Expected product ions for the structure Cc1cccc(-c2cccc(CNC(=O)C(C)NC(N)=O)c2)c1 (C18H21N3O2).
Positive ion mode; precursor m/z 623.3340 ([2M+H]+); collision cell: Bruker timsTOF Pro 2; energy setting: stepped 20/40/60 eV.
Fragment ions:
- s [>30%]: 181.102	269.165	312.172
- m [5-30%]: 115.049	198.128	295.146
- w [<5%]: 87.055	182.098	224.139	224.143
